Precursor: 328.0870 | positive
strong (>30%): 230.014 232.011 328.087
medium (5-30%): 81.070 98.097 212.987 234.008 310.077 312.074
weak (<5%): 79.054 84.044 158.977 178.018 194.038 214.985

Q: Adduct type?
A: [M+H]+
Q: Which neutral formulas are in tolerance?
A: C16H19Cl2NO2 (+1.3 ppm), C10H14ClN9S (+4.8 ppm), C13H12F3N5S (+9.7 ppm); 73 CHNOPSFCl formulas within 10 ppm
Q: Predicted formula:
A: C16H19Cl2NO2
Q: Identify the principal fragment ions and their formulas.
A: 310.077 C16H18Cl2NO+, 230.014 C10H10Cl2NO+, 212.987 C10H7Cl2O+, 98.097 C6H12N+, 81.070 C6H9+
Q: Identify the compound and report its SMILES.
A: c1(C2CC2C(=O)NC2CCC(O)CC2)ccc(Cl)cc1Cl
Q: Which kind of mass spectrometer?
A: Bruker timsTOF Pro 2
Q: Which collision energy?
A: 20 eV
Q: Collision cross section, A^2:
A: 179.2
